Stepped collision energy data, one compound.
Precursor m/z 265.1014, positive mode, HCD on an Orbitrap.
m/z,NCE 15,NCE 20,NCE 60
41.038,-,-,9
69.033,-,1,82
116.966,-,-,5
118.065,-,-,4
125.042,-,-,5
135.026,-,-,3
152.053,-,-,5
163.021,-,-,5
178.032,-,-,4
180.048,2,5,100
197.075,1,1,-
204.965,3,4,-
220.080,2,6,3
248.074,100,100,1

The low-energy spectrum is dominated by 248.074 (C13H14NO2S+), the high-energy spectrum by 180.048 (C9H10NOS+).
In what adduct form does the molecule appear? [M+H]+
Exercise: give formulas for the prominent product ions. 248.074 C13H14NO2S+, 180.048 C9H10NOS+, 69.033 C4H5O+
Identify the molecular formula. C13H16N2O2S
Class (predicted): Thiophenes / Thiophene carboxylic acids and derivatives
What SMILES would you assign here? NC(=O)c1c(NC(=O)C2CC2)sc2c1CCCC2
